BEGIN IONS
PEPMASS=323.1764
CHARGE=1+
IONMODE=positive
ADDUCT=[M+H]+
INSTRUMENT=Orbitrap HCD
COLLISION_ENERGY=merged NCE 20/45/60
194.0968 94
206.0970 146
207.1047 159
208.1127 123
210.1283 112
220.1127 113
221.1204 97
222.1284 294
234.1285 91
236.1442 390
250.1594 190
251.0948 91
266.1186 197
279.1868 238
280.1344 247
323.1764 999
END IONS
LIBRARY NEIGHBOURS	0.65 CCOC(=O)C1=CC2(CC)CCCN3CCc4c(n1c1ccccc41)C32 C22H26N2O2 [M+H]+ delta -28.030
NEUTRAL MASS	322.1681
CANDIDATE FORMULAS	C17H23FN2O3 (-0.5 ppm), C19H27ClO2 (-2.6 ppm), C20H22N2O2 (+3.1 ppm), C12H23F5N2O2 (+3.6 ppm), C14H24F2N2O4 (-4.0 ppm); 15 CHNOPSFCl formulas within 5 ppm
FORMULA	C20H22N2O2
NEUTRAL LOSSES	CO2 (carbon dioxide) to 279.1868
GROUPS	carboxylic acid, tertiary amine, benzene ring, indole, piperidine
NAME	Apovincaminic acid
SMILES	CCC12C=C(C(=O)O)n3c4c(c5ccccc53)CCN(CCC1)C42
